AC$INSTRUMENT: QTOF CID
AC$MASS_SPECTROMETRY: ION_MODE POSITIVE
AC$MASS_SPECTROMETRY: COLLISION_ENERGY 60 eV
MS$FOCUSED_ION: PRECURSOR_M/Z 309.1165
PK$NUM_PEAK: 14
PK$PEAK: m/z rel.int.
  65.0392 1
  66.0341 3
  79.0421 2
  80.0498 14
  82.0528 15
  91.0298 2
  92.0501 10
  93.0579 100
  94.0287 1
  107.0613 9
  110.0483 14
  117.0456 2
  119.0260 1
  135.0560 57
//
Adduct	[M+H]+
Formula	C14H14F2N4O2
Smiles	N(C(=O)NCc1ccncc1)c1cccc(OCC(F)F)n1
Name	3-[6-(2,2-difluoroethoxy)pyridin-2-yl]-1-[(pyridin-4-yl)methyl]urea
